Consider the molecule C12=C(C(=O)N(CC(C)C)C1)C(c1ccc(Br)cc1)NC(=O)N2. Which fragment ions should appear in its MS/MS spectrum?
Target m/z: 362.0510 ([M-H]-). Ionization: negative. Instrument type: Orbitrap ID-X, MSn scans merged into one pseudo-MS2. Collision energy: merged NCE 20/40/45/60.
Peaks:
206.093 999 C10H12N3O2-
362.051 667 C16H17BrN3O2-
41.998 631 CNO-
162.031 408 C7H4N3O2-
163.039 179 C7H5N3O2-
64.007 153 C3N2-
78.918 118 Br-
108.033 111 C5H4N2O-
134.036 86 C6H4N3O-
326.964 69
178.098 68 C9H12N3O-
341.989 51
